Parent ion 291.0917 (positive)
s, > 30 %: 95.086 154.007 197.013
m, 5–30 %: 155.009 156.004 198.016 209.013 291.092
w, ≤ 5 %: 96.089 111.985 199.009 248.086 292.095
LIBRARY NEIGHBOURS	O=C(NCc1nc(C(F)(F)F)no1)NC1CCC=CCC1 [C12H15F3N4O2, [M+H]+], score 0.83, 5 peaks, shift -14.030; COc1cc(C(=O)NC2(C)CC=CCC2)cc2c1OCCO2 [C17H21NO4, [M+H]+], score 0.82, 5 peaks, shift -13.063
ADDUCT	[M+H]+
NEUTRAL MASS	290.0837
FORMULA	C13H14N4O2S
FRAGMENTS	209.013 C7H5N4O2S+; 197.013 C6H5N4O2S+; 154.007 C5H4N3OS+; 95.086 C7H11+
SMILES	O=C(NCC12CCCC1C2)c1nnc(-c2cscn2)o1
INSTRUMENT	Bruker timsTOF Pro 2
COLLISION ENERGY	20 eV
CCS	174.3
